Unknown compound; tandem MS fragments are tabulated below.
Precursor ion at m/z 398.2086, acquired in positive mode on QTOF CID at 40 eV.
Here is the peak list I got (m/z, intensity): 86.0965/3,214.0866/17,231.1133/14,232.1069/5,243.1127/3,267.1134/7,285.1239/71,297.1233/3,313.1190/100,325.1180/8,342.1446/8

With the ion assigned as [M+H]+, the free molecule has mass 398.2086 - 1.0073 = 397.2013.
Filtering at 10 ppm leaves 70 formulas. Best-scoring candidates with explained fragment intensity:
C15H27N9O2S +1.2 ppm, 100%
C13H29FN7O4P +2.7 ppm, 100%
C22H27N3O4 +2.9 ppm, 100%
C12H25F2N9O4 +3.9 ppm, 100%
Coverage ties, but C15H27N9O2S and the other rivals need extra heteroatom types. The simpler C22H27N3O4 is right (+2.9 ppm; RDBE 11).
MS2 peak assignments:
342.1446 C18H20N3O4+, loss of butene (C4H8)
325.1180 C18H17N2O4+, loss of C4H11N
313.1190 C17H17N2O4+, loss of C5H11N
285.1239 C16H17N2O3+, loss of C6H11NO
267.1134 C16H15N2O2+, loss of C6H13NO2
243.1127 C14H15N2O2+, loss of C8H13NO2
231.1133 C13H15N2O2+, loss of C9H13NO2
214.0866 C13H12NO2+, loss of C9H16N2O2
86.0965 C5H12N+, loss of C17H16N2O4
Substructures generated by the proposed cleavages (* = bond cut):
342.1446 *N1CC(C(=O)Nc2cccc(-c3cc(OC)cc(OC)c3)n2)CC1=O
325.1180 *CC(CC(*)=O)C(=O)Nc1cccc(-c2cc(OC)cc(OC)c2)n1
313.1190 *C(=O)CC(*)C(=O)Nc1cccc(-c2cc(OC)cc(OC)c2)n1
231.1133 *Nc1cccc(-c2cc(OC)cc(OC)c2)n1
The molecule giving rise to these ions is COc1cc(OC)cc(-c2cccc(NC(=O)C3CC(=O)N(C(C)(C)C)C3)n2)c1 (C22H27N3O4).
